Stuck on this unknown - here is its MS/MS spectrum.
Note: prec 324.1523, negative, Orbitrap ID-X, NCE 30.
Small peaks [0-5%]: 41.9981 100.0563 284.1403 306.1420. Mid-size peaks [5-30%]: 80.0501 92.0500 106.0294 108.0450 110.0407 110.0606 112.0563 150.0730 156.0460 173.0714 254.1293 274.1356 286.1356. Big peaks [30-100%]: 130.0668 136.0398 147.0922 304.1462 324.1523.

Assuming [M-H]-, what neutral mass results? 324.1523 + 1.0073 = 325.1596 Da.
Accurate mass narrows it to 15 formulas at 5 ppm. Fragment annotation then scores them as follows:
C16H21F2N3O2 -1.9 ppm, 77%
C17H25FNO2P -3.4 ppm, 76%
C18H25ClFNO -4.0 ppm, 59%
Fragment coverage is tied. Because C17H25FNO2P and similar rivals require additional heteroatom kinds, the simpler C16H21F2N3O2 is chosen (-1.9 ppm; RDBE 7).
Product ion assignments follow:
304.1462 C16H19FN3O2-, loss of hydrogen fluoride (FH)
286.1356 C16H17FN3O-, loss of FH3O
274.1356 C15H17FN3O-, loss of CH3FO
173.0714 C10H9N2O-, loss of C6H11F2NO
147.0922 C9H11N2-, loss of C7H9F2NO2
136.0398 C7H6NO2-, loss of C9H14F2N2
112.0563 C6H7FN-, loss of C10H13FN2O2
108.0450 C6H6NO-, loss of C10H14F2N2O
92.0500 C6H6N-, loss of C10H14F2N2O2
Candidate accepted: O=C(Nc1cnc2c(c1)CCCC2)N1CCC(F)(F)C(CO)C1, C16H21F2N3O2.
